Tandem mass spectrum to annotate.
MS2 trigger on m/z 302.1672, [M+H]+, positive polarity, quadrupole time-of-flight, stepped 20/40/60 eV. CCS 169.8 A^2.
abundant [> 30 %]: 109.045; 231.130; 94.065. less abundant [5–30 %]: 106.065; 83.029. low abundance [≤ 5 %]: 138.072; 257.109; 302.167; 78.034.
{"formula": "C17H20FN3O", "smiles": "CCNC(=O)N(CCc1ccccn1)Cc1ccc(F)cc1"}
